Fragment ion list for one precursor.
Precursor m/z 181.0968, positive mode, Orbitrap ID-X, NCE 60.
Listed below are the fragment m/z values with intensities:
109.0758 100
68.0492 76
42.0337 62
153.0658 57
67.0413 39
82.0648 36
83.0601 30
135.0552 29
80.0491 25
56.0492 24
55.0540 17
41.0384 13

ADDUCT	[M+H]+
FORMULA	C9H12N2O2
SMILES	Cn1ncc(C(=O)O)c1C1CCC1
